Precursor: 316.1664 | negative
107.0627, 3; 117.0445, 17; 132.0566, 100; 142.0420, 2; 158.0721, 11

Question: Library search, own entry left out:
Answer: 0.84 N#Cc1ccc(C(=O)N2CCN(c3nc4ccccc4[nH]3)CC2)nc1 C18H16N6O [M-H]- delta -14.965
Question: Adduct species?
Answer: [M-H]-
Question: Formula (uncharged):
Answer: C17H23N3O3
Question: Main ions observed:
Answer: 158.0721 C9H8N3-; 132.0566 C7H6N3-; 117.0445 C7H5N2-
Question: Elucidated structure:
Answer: COCCn1c(NC(=O)C2CCC(O)CC2)nc2ccccc21
Question: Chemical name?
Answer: 4-hydroxy-N-[1-(2-methoxyethyl)-1H-1,3-benzodiazol-2-yl]cyclohexane-1-carboxamide
Question: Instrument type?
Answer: Bruker timsTOF Pro 2
Question: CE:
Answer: 60 eV
Question: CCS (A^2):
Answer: 180.3
